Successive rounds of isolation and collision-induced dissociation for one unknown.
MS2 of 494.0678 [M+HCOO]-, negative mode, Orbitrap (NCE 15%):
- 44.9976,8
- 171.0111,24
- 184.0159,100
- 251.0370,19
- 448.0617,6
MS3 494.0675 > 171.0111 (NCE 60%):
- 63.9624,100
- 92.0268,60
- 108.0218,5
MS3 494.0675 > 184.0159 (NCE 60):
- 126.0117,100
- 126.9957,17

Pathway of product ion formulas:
C22H21ClNO8S- -(C15H14ClNO5)-> C7H7O3S-
C22H21ClNO8S- -(C14H14O6S)-> C8H7ClNO2-
formula	C21H20ClNO6S
smiles	COc1ccc(S(=O)(=O)C(CNC(=O)COc2ccc(Cl)cc2)c2ccco2)cc1
